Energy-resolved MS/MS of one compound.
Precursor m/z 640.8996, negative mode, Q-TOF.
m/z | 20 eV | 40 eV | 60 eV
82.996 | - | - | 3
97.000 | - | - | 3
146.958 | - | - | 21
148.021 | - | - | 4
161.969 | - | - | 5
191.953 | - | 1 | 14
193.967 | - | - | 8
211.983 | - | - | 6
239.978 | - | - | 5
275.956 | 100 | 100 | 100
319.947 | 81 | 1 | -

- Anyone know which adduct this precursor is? [2M-H]-
- Annotate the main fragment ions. 275.956 C9H7ClNO3S2-; 191.953 C5H3ClNO3S-; 146.958 C4H3O2S2-
- What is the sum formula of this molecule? C10H8ClNO5S2
- Any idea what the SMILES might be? O=C(O)c1cc(S(=O)(=O)NCc2ccc(Cl)o2)cs1
